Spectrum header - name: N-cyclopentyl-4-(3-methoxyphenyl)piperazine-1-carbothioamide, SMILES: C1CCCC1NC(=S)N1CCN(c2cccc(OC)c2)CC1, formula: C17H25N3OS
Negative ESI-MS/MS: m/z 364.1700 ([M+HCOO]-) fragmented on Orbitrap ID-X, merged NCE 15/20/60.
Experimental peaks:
44.998 = 102, 191.119 = 76 C11H15N2O-, 318.164 = 999 C17H24N3OS-
